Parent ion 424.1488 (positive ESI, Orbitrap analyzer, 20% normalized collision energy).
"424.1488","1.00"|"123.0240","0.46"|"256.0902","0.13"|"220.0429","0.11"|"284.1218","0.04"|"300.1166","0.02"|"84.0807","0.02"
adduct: [M+H]+
formula: C23H22FN3O2S
smiles: O=C(c1ccc(F)cc1)N1CCCN(C(=O)c2csc(Cc3ccccc3)n2)CC1
